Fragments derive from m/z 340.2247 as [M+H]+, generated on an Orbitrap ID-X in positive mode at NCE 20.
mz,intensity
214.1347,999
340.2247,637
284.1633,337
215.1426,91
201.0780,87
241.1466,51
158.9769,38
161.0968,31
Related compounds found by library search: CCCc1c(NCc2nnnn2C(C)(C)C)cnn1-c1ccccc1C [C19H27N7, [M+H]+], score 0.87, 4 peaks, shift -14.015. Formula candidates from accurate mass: C18H25N7 (+0.8 ppm), C10H29N9O2S (+2.7 ppm), C17H30ClN5 (-4.6 ppm); 12 CHNOPSFCl formulas within 5 ppm. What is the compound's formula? C18H25N7. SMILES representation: Cc1ccc(C)c(-n2ncc(NCc3nnnn3C(C)(C)C)c2C)c1.
